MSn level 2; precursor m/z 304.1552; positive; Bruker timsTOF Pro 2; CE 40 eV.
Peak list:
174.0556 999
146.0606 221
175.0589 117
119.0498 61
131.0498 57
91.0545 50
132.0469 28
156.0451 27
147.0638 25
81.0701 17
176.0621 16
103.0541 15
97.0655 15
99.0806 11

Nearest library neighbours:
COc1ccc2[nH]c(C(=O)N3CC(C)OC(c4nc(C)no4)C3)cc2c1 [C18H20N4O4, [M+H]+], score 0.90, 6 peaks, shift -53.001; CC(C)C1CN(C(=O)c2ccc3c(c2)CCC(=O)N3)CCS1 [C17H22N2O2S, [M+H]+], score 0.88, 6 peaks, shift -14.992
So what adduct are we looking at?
[M+H]+
Monoisotopic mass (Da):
303.1471
Candidate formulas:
C17H21NO4 (+2.9 ppm), C15H18FN5O (-5.3 ppm), C12H22ClN5O2 (+5.7 ppm); 23 CHNOPSFCl formulas within 10 ppm
Best-fit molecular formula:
C17H21NO4
Propose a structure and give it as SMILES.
COCc1c(C(=O)NC2(C)CCOCC2)oc2ccccc12
